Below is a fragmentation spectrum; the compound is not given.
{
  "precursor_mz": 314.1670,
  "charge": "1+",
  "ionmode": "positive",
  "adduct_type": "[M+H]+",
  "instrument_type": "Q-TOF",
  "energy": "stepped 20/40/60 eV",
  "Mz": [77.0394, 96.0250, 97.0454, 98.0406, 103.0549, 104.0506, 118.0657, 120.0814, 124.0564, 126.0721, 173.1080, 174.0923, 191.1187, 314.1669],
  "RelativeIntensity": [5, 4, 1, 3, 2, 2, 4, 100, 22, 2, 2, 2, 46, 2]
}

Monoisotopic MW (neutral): 313.1590
Based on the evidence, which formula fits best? C18H20FN3O
What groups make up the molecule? lactam; secondary amine; benzene ring; pyridine; aryl fluoride
Proposed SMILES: CC(NC1CC(C)N(c2ccccc2)C1=O)c1cncc(F)c1
